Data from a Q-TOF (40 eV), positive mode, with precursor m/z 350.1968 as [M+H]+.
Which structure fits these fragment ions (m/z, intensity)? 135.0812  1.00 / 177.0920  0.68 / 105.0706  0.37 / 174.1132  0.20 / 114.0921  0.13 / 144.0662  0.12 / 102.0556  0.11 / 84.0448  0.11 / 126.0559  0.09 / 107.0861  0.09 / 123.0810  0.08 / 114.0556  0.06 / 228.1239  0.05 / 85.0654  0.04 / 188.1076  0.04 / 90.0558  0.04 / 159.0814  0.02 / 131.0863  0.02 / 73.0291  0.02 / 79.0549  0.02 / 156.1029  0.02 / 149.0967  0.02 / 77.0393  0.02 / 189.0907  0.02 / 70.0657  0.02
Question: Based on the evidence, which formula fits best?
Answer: C19H27NO5
Question: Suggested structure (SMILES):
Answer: Cc1cccc(OCCC(=O)N(CCC(=O)O)C2CCOCC2)c1C
